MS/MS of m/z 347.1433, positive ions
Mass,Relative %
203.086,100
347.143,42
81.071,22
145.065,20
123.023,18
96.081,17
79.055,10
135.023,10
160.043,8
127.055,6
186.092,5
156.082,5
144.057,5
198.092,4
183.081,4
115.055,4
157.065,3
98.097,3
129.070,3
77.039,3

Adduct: [M+H]+
Neutral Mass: 346.1351
Formula: C18H22N2O3S
Fragments: 145.065 C10H9O+, 123.023 C10H3+, 96.081 C6H10N+, 81.071 C6H9+, 79.055 C6H7+
Rdbe: 9
Smiles: O=S(=O)(NCCOc1cccc2ccccc12)N1CC2CCC1C2
Instrument: Bruker timsTOF Pro 2
Collision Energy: 20/40/60 eV combined
Ccs: 172.0
